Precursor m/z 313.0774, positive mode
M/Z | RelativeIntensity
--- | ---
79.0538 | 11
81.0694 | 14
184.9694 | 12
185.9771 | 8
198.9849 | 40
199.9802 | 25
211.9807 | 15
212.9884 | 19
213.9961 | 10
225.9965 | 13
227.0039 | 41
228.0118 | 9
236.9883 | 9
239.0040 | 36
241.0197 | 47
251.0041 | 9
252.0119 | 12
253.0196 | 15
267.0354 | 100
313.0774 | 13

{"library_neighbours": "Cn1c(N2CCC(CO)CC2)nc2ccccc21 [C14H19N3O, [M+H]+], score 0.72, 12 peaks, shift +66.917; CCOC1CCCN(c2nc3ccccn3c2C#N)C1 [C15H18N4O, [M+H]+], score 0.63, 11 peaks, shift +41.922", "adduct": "[M+H]+", "neutral_mass": "312.0699", "formula": "C14H17ClN2O2S", "smiles": "COc1ccc(Cl)c2sc(N3CCCC(CO)C3)nc12", "instrument": "Orbitrap ID-X", "collision_energy": "NCE 60%"}
